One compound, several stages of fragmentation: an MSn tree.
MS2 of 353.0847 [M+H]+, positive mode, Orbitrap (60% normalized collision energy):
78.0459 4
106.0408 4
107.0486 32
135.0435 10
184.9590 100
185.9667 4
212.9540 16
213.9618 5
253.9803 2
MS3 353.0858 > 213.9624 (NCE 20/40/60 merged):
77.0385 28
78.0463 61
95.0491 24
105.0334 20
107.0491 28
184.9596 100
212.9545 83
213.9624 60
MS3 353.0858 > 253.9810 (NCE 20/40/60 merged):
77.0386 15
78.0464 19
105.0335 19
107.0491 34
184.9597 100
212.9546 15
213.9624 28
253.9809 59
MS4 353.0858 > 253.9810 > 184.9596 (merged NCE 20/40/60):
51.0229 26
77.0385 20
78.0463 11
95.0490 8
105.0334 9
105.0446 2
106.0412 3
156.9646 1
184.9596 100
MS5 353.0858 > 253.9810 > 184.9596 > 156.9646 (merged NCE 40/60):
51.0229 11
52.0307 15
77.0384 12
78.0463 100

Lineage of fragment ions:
C16H22BrN2O2+ -(C8H15N2)-> C8H7BrO2+
C16H22BrN2O2+ -(C6H13N)-> C10H9BrNO2+ -(C3H3NO)-> C7H6BrO+ -(CO)-> C6H6Br+
What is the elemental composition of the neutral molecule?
C16H21BrN2O2
Structural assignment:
COc1cc(CNC2CCCCC2)cc(Br)c1OCC#N
